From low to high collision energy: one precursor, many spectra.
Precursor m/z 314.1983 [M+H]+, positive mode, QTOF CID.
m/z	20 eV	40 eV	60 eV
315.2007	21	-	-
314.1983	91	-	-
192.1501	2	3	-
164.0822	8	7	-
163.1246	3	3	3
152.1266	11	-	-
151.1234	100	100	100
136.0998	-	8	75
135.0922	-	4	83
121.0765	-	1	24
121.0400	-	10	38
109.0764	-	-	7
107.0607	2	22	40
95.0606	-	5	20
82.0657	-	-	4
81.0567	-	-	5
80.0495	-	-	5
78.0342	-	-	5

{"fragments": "151.1234 C9H15N2+, 136.0998 C8H12N2+, 135.0922 C8H11N2+, 121.0765 C7H9N2+, 121.0400 C6H5N2O+, 107.0607 C6H7N2+, 95.0606 C5H7N2+", "formula": "C17H23N5O", "smiles": "n1c2c(n(C)c1C(C)C)CCN(CC(=O)Nc1cccnc1)C2"}
